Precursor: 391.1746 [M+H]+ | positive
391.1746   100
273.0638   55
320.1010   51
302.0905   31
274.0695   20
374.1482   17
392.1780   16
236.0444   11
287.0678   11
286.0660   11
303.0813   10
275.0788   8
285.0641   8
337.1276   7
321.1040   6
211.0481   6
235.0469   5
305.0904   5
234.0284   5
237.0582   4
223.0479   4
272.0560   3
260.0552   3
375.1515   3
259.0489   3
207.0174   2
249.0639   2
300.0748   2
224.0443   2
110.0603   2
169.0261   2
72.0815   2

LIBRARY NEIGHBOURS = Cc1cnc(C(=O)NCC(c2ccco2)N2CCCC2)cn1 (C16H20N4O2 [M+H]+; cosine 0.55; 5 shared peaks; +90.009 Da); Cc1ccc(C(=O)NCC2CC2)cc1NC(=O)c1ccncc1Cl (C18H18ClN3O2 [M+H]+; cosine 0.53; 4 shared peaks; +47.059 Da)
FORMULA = C20H21F3N4O
FRAGMENTS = 320.1010 C16H13F3N3O+, 302.0905 C16H11F3N3+, 273.0638 C15H8F3N2+
SMILES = N#Cc1cnc2c(F)c(F)c(F)cc2c1N1CCC(CO)(NCC2CC2)CC1
NAME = 4-{4-[(cyclopropylmethyl)amino]-4-(hydroxymethyl)piperidin-1-yl}-6,7,8-trifluoroquinoline-3-carbonitrile
INSTRUMENT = Bruker timsTOF Pro 2
COLLISION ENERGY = stepped 20/40/60 eV
CCS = 187.7
